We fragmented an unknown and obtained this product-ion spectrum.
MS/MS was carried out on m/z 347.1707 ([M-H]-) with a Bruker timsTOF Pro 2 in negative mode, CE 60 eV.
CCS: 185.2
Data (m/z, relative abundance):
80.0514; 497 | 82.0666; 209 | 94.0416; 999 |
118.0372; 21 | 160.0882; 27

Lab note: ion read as [M-H]-, so M = 347.1707 + 1.0073 = 348.1780 Da.
Formula: C17H24N4O4, -5.1 ppm, RDBE 8 (one of 44 candidates at 10 ppm).
Annotated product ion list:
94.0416 C4H4N3-, loss of C13H19NO4
82.0666 C5H8N-, loss of C12H15N3O4
80.0514 C5H6N-, loss of C12H17N3O4
For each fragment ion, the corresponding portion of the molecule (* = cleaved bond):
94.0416 *N(*)c1cnccn1
82.0666 *C1CCN(*)CC1
80.0514 *C1CCN(*)CC1
Taken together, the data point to 2-(methoxymethyl)-1-[1-(pyrazin-2-yl)piperidine-4-carbonyl]pyrrolidine-2-carboxylic acid (C17H24N4O4; COCC1(C(=O)O)CCCN1C(=O)C1CCN(c2cnccn2)CC1).
